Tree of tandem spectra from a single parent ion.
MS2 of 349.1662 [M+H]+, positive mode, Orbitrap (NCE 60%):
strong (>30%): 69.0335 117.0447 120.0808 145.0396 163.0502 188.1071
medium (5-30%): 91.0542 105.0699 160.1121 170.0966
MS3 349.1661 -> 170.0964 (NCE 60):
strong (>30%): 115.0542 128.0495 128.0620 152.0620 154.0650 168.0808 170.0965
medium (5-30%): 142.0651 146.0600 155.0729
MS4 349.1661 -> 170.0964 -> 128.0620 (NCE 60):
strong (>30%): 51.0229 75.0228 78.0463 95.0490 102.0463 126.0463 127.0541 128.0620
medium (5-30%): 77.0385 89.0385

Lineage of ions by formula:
C20H21N4O2+ -(C8H9N3O2)-> C12H12N+ -(C2H4N)-> C10H8+
1. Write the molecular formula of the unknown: C20H20N4O2
2. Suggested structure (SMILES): O=C(NC(CN1CCCC1=O)c1ccccc1)c1cccc2cn[nH]c12
3. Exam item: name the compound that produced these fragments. N-[2-(2-oxopyrrolidin-1-yl)-1-phenylethyl]-1H-indazole-7-carboxamide
